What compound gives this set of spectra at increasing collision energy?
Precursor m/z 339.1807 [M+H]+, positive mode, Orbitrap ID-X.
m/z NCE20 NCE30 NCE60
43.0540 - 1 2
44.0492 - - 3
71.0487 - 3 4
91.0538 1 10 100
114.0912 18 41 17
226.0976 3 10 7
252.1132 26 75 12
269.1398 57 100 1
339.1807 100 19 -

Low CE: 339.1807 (C19H23N4O2+) most intense. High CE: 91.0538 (C7H7+) most intense.
- Major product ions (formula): 269.1398 C15H17N4O+; 252.1132 C15H14N3O+; 114.0912 C6H12NO+; 91.0538 C7H7+
- Formula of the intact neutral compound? C19H22N4O2
- What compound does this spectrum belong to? N-(2-{1-BENZYL-2-OXO-1H,2H,3H-IMIDAZO[4,5-B]PYRIDIN-3-YL}ETHYL)BUTANAMIDE
- SMILES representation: CCCC(=O)NCCn1c(=O)n(Cc2ccccc2)c2cccnc21
